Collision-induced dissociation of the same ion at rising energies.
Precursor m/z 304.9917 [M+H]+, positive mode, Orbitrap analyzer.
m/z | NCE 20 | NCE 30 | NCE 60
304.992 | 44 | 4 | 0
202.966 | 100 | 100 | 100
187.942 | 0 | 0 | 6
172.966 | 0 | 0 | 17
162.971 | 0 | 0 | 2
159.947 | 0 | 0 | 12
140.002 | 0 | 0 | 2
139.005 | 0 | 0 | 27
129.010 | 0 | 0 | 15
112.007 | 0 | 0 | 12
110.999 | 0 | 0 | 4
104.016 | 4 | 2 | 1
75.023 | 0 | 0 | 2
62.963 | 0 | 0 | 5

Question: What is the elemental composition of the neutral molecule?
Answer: C11H10Cl2N2O2S
Question: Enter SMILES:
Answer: COc1c(Cl)cc(C(=O)NC2=NCCS2)cc1Cl
